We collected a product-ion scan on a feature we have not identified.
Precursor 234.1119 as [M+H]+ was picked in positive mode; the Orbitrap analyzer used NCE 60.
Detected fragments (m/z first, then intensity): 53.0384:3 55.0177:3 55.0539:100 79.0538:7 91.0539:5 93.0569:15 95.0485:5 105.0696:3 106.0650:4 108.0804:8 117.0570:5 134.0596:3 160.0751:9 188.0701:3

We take [M+H]+, so the intact neutral weighs 234.1119 - 1.0073 = 233.1046 Da.
Searched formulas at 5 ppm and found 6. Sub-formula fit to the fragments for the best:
C8H16ClN5O +1.2 ppm, 88%
C11H17F2NS -1.5 ppm, 83%
C7H16N5O2P +2.0 ppm, 100%
C13H15NO3 -2.4 ppm, 100%
C6H12FN7O2 +4.2 ppm, 100%
Coverage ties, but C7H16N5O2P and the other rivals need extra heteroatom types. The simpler C13H15NO3 is right (-2.4 ppm; RDBE 7).
Formulas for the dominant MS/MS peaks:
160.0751 C10H10NO+, loss of C3H6O2
117.0570 C8H7N+, loss of C5H9O3
108.0804 C7H10N+, loss of C6H6O3
106.0650 C7H8N+, loss of C6H8O3
95.0485 C6H7O+, loss of C7H9NO2
93.0569 C6H7N+, loss of C7H9O3
91.0539 C7H7+, loss of C6H9NO3
79.0538 C6H7+, loss of C7H9NO3
55.0539 C4H7+, loss of C9H9NO3
Answer: C13H15NO3, Cc1ccc(C(=O)O)cc1NC(=O)C1CCC1
